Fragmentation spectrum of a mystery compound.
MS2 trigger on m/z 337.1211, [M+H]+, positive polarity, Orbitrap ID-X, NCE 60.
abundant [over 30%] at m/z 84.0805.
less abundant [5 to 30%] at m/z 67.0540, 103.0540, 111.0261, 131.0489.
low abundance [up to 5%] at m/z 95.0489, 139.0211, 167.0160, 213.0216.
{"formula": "C16H20N2O4S", "smiles": "C(=O)(NC1(C(=O)NC)CCCC1)C1Cc2ccccc2S1(=O)=O"}
